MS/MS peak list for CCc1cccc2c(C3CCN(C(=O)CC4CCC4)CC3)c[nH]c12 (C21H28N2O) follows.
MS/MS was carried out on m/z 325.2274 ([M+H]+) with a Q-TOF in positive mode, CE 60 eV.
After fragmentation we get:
{"x": [84.0816, 130.0669, 143.0749, 154.0658, 155.0737, 156.0816, 158.0973, 168.0813, 171.1047, 182.0967, 184.1119], "rel": [21, 13, 23, 13, 13, 100, 46, 18, 83, 20, 21]}
CCS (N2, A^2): 189.7
